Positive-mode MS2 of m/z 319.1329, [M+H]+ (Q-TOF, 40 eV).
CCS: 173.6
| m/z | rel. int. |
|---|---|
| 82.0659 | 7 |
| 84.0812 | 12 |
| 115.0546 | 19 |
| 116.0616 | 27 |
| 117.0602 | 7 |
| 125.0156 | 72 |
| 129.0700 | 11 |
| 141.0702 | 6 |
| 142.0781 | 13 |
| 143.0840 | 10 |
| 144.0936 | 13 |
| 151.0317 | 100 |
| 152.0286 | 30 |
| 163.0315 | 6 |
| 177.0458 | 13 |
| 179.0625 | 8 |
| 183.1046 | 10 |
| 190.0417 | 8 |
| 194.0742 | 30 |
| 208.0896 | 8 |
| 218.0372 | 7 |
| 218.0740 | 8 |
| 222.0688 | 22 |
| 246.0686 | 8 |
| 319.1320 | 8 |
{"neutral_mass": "318.1247", "precursor_ion": "C16H20ClN4O+", "fragments": "194.0742 C11H13ClN+; 151.0317 C9H8Cl+; 125.0156 C7H6Cl+", "diagnostic_ions": "125.0156 = chlorobenzyl; 84.0812 = tetrahydropyridinium (piperidine type)", "formula": "C16H19ClN4O", "rdbe": "9", "groups": "amide; benzene ring; piperidine; aryl chloride", "smiles": "CCn1nncc1C(=O)N1CCCCC1c1cccc(Cl)c1", "name": "2-(3-chlorophenyl)-1-(1-ethyl-1H-1,2,3-triazole-5-carbonyl)piperidine"}
